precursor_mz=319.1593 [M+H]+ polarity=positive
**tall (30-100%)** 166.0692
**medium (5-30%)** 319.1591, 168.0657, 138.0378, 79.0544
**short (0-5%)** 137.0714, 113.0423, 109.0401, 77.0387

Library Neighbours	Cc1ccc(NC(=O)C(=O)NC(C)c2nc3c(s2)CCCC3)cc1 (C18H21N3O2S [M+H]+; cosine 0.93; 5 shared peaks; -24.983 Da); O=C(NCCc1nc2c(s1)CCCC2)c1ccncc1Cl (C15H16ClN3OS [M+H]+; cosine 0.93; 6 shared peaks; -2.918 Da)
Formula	C16H22N4OS
Fragments	166.0692 C9H12NS+; 138.0378 C7H8NS+; 109.0401 C5H5N2O+
Smiles	CCn1nc(C)cc1C(=O)NC(C)c1nc2c(s1)CCCC2
Instrument	Bruker timsTOF Pro 2
Collision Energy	20/40/60 eV combined
Ccs	180.8
